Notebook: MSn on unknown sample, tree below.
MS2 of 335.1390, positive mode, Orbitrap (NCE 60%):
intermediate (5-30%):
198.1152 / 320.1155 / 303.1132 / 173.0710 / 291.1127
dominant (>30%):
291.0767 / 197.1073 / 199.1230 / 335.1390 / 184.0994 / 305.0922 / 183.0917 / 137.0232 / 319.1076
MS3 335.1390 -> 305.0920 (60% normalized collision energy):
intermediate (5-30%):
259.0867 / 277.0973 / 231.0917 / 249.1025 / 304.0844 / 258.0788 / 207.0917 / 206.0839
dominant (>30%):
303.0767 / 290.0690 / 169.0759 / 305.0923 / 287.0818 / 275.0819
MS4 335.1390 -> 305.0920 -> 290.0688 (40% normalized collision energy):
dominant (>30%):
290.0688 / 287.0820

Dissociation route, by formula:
C20H19N2O3+ -(C2H6)-> C18H13N2O3+ -(CH3)-> C17H10N2O3+
ADDUCT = [M+H]+
FORMULA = C20H18N2O3
SMILES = Oc1ccc2c(=O)c(-c3nc4ccccc4n3C)c(C(C)C)oc2c1
